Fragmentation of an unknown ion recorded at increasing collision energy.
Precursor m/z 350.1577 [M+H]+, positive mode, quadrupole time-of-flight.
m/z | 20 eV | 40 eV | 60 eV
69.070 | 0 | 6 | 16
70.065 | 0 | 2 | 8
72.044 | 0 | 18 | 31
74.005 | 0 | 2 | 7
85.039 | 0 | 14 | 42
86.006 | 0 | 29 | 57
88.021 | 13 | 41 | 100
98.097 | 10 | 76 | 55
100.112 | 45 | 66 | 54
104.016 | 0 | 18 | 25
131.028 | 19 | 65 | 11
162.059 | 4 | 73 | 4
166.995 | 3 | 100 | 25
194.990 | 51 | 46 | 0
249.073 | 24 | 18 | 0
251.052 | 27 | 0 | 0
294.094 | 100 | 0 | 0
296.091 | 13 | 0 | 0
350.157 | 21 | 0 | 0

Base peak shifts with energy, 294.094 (C10H20N3O3S2+) first, then 88.021 (C3H6NS+) at the top of the ramp.
Q: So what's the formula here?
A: C14H27N3O3S2
Q: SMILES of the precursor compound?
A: CC1CCCN(S(=O)(=O)N2CSCC2C(=O)NC(C)(C)C)C1
